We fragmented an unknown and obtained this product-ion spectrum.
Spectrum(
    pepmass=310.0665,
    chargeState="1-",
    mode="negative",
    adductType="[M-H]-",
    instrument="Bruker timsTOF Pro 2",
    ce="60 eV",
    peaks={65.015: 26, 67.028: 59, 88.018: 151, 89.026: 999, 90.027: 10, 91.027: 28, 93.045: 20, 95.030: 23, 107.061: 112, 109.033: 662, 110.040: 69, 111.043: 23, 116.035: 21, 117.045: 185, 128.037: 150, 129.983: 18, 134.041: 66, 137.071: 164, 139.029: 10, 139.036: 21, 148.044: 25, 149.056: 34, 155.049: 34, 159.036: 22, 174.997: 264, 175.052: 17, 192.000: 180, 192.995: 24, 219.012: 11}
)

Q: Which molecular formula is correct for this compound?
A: C13H14FN3O3S
Q: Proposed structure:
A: O=S(=O)(Nc1ccccc1F)c1cnn(C2CCOC2)c1
